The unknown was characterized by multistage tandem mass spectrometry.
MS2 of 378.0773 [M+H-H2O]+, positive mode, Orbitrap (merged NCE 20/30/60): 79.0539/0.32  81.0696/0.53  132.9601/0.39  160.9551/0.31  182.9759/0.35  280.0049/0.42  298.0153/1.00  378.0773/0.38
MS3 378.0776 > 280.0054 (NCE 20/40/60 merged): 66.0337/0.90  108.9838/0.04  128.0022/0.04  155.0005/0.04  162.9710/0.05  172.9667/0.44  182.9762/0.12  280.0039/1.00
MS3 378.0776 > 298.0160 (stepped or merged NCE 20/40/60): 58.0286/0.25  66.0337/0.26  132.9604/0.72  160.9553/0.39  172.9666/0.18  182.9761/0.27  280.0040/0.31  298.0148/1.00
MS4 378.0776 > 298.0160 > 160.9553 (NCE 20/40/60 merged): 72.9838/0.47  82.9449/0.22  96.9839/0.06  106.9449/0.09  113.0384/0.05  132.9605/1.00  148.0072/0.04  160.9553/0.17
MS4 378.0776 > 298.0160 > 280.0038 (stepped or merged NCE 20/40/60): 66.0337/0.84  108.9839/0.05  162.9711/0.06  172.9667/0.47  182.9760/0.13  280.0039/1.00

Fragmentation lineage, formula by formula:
C18H18Cl2N3O2+ -(C6H10O)-> C12H8Cl2N3O+
formula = C18H19Cl2N3O3
smiles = CN(CC1(O)CCCC1)C(=O)c1ccc(Oc2cccc(Cl)c2Cl)nn1
